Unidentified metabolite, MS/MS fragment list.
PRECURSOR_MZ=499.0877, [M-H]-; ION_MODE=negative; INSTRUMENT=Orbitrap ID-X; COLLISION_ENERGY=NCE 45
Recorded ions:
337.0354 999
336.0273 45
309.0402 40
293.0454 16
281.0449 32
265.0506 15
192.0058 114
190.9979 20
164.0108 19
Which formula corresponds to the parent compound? C24H20O12. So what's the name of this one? demethyldaphnoretin-7-O-glucoside. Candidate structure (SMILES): O=c1ccc2ccc(Oc3cc4cc(O)c(OC5OC(CO)C(O)C(O)C5O)cc4oc3=O)cc2o1.
